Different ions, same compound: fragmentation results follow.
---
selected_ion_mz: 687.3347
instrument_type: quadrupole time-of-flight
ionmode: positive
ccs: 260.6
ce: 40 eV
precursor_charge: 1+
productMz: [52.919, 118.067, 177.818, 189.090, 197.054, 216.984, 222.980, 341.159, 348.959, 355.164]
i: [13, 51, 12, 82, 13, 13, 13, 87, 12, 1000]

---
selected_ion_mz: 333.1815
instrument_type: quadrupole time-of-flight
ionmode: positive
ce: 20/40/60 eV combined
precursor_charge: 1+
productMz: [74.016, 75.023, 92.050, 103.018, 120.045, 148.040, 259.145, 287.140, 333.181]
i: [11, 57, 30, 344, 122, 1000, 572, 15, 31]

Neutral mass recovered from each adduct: 332.1727 from 687.3347 as [2M+Na]+; 332.1742 from 333.1815 as [M+H]+.
Q: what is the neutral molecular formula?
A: C18H24N2O4
Q: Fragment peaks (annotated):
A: from the [M+H]+ precursor, 259.145 C15H19N2O2+, 148.040 C8H6NO2+, 120.045 C7H6NO+, 103.018 C7H3O+, 75.023 C6H3+
Q: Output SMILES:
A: CCCC1(C(=O)OCC)CCCN1C(=O)c1ccc(C(N)=O)cc1
